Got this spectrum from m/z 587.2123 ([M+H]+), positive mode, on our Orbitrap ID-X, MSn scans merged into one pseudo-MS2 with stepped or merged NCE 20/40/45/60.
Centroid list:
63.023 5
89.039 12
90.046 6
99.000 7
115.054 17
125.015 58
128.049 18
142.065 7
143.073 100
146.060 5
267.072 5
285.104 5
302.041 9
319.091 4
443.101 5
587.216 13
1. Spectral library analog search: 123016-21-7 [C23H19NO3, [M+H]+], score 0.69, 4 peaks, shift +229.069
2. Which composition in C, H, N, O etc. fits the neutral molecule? C34H35ClN2O3S
3. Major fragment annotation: 143.073 C10H9N+; 142.065 C10H8N+; 128.049 C9H6N+; 125.015 C7H6Cl+; 89.039 C7H5+
4. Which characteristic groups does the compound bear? carboxylic acid, thioether, benzene ring, pyridine, indole, aryl chloride
5. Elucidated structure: OC(=O)C(C)(C)Cc1c(SC(C)(C)C)c2cc(OCc3ccc4ccccc4n3)ccc2n1Cc1ccc(Cl)cc1
6. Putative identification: Quiflapon
